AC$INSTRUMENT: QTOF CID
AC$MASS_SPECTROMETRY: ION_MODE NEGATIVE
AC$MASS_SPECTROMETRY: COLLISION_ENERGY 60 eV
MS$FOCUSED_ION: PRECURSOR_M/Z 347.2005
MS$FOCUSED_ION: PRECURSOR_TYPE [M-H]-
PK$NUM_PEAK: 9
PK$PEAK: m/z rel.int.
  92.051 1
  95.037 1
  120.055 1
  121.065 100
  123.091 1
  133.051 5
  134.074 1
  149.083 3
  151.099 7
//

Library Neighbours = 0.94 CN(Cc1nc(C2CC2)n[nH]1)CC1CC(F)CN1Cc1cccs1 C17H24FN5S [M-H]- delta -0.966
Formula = C17H25FN6O
Precursor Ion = C17H24FN6O-
Groups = tertiary amine, pyrrolidine
Smiles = Cc1cc(CN2CC(F)CC2CN(C)Cc2nc(C3CC3)n[nH]2)on1
